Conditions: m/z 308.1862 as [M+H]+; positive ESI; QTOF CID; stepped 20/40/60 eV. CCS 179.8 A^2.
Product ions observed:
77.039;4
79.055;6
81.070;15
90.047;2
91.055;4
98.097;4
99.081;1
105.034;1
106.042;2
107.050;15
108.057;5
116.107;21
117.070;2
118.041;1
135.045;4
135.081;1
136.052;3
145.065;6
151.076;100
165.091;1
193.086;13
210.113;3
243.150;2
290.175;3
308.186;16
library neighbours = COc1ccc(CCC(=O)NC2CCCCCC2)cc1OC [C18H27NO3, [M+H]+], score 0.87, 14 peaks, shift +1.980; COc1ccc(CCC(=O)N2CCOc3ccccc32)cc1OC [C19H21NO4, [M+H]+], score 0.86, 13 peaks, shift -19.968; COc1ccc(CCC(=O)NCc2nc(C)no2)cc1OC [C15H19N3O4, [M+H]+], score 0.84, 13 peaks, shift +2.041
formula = C17H25NO4
precursor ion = C17H26NO4+
fragments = 193.086 C11H13O3+, 151.076 C9H11O2+, 145.065 C10H9O+, 116.107 C6H14NO+, 108.057 C7H8O+, 107.050 C7H7O+, 81.070 C6H9+, 79.055 C6H7+
smiles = COc1ccc(CCC(=O)NC2CCC(O)CC2)cc1OC
